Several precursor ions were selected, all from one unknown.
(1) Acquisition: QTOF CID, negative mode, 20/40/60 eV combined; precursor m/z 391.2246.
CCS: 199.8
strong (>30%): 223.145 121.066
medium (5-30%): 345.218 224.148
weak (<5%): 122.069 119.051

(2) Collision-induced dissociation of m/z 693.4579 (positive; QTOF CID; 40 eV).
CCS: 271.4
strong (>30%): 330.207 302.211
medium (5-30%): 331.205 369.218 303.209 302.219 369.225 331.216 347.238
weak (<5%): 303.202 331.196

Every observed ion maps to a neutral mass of 346.2264 from 391.2246 as [M+HCOO]-, 346.2253 from 693.4579 as [2M+H]+.
1. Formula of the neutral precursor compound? C20H30N2O3
2. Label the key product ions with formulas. from the [2M+H]+ precursor, 330.207 C20H28NO3+, 303.209 C18H27N2O2+, 302.211 C19H28NO2+
3. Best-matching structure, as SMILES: Cc1ccc(OCCC(=O)NC2(C(N)=O)CCC(C)(C)CC2)cc1C
